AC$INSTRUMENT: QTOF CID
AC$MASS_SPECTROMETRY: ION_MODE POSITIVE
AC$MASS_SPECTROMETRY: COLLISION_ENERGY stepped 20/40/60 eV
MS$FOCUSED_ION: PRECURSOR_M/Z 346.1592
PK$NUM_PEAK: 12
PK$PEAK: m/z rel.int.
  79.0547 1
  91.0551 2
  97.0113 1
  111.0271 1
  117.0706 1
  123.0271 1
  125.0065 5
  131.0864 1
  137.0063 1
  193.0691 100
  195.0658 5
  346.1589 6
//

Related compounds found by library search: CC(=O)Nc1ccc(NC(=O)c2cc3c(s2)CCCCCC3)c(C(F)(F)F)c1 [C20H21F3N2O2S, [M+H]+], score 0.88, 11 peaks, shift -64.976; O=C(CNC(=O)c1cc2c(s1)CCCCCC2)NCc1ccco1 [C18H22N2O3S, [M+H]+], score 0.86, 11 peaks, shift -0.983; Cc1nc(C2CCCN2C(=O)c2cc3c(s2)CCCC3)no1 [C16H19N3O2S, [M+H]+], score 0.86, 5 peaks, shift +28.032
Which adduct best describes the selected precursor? [M+H]+
Which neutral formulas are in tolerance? C14H26ClF2NO4 (+0.2 ppm), C9H24ClN7O5 (-2.4 ppm), C18H23N3O2S (+2.4 ppm), C11H20FN9OS (+6.9 ppm); 58 CHNOPSFCl formulas within 10 ppm
Neutral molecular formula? C18H23N3O2S
Which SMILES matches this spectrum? c1c(C(=O)NC2(c3noc(C)n3)CCC2)sc2c1CCCCCC2
